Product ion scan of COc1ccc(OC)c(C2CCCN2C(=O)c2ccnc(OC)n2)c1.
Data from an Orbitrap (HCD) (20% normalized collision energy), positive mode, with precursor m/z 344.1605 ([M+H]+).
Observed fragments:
big peaks, > 30 %: 191.106 / 206.092 | mid-size peaks, 5–30 %: 166.061 | small peaks, ≤ 5 %: 149.059 / 344.157
